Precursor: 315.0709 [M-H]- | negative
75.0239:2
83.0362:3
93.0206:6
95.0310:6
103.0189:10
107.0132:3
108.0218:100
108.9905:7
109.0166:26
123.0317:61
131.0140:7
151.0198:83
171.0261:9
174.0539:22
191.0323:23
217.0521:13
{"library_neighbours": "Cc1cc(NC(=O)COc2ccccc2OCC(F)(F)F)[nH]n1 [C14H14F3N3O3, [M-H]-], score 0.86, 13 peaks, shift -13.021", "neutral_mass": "316.0783", "formula": "C12H11F3N4O3", "smiles": "O=C(COc1ccccc1OCC(F)(F)F)Nc1nnc[nH]1", "instrument": "Bruker timsTOF Pro 2", "collision_energy": "40 eV", "ccs": "163.3"}
